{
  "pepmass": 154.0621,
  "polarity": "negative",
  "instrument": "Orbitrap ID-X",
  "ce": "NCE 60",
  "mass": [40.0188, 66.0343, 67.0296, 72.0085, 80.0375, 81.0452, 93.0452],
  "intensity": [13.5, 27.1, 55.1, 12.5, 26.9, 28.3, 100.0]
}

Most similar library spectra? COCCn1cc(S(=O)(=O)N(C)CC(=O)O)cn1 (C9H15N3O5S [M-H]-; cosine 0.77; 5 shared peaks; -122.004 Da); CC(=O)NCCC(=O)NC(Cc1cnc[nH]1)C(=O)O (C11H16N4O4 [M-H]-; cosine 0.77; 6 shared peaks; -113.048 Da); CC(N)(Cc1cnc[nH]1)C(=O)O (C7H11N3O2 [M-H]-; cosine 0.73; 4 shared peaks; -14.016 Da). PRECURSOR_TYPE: [M-H]-. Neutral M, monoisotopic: 155.0695. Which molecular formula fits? C6H9N3O2. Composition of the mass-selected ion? C6H8N3O2-. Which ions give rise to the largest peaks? 93.0452 C5H5N2-; 81.0452 C4H5N2-; 67.0296 C3H3N2-. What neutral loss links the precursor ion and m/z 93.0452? CH3NO2. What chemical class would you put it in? Organic acids and derivatives > Carboxylic acids and derivatives > Amino acids, peptides, and analogues. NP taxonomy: Amino acids and Peptides > Small peptides. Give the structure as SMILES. NC(Cc1cnc[nH]1)C(=O)O. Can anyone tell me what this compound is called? L-histidine. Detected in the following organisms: Caenorhabditis elegans, Phaseolus vulgaris and 14 more.
